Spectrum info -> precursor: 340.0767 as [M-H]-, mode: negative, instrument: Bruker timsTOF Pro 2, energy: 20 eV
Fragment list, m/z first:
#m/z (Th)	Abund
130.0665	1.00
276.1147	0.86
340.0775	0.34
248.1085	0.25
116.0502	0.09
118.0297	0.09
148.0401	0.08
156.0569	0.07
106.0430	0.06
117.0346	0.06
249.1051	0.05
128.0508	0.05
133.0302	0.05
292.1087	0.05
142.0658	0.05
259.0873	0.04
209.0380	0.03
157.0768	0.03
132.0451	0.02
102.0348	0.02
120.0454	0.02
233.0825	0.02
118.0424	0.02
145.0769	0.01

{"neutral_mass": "341.0834", "precursor_ion": "C17H14N3O3S-", "fragments": "130.0665 C9H8N-; 128.0508 C9H6N-; 118.0297 C7H4NO-; 117.0346 C8H5O-; 116.0502 C8H6N-", "formula": "C17H15N3O3S", "rdbe": "12", "groups": "nitrile; sulfonamide; benzene ring", "smiles": "CC(NS(=O)(=O)Cc1noc2ccccc12)c1ccc(C#N)cc1"}
